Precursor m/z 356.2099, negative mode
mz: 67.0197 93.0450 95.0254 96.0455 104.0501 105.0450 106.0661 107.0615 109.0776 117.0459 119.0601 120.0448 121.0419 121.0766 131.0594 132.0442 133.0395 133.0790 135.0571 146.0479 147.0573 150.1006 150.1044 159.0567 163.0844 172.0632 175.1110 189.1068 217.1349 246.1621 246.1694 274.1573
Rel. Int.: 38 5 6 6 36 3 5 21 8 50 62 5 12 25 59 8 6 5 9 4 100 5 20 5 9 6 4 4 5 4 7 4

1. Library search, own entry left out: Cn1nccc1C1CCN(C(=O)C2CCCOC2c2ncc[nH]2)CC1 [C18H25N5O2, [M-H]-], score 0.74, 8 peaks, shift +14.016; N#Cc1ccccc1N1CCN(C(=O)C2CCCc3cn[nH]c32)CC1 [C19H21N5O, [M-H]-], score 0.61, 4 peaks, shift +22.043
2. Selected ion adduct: [M-H]-
3. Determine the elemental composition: C19H27N5O2
4. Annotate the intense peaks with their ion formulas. 147.0573 C8H7N2O-; 119.0601 C7H7N2-; 117.0459 C7H5N2-; 104.0501 C7H6N-; 67.0197 C4H3O-
5. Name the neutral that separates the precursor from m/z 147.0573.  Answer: C11H19N3O
6. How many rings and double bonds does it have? 9
7. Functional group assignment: amide, piperidine, imidazole, pyrazole
8. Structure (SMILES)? CCn1nccc1C1CCN(C(=O)C2CCCOC2c2ncc[nH]2)CC1
9. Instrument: Bruker timsTOF Pro 2
10. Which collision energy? 60 eV
11. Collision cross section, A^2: 198.1
